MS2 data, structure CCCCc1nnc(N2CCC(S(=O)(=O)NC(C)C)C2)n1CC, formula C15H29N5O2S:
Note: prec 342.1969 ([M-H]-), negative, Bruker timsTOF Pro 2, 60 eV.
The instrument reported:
MAJOR at m/z 63.963,64.970,105.997,122.028,139.099.
MODERATE at m/z 109.055,121.020,139.113,151.098,165.113.
MINOR at m/z 77.977,107.011,138.090,149.044,193.148.
